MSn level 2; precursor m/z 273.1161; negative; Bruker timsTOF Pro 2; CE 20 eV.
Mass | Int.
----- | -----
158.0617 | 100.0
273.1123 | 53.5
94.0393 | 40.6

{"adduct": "[M-H]-", "neutral_mass": "274.1230", "formula": "C14H15FN4O", "fragments": "158.0617 C10H8NO-; 94.0393 C4H4N3-", "smiles": "CC(NC(=O)C1(c2ccccc2F)CC1)c1nc[nH]n1"}
